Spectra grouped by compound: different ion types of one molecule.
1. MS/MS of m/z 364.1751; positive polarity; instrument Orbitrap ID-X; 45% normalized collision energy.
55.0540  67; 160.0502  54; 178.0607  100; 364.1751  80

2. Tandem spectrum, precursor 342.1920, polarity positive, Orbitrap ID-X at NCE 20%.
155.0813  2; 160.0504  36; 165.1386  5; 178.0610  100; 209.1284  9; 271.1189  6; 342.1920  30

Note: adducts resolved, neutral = 341.1859 from 364.1751 as [M+Na]+; 341.1847 from 342.1920 as [M+H]+.
Q: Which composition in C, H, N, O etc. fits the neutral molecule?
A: C18H23N5O2
Q: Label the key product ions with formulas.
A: from the [M+H]+ precursor, 271.1189 C14H15N4O2+; 209.1284 C11H17N2O2+; 165.1386 C10H17N2+; 160.0504 C8H6N3O+
Q: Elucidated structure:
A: Cc1ccn2ncc(C(=O)N3CCCC(C(=O)NCC4CC4)C3)c2n1
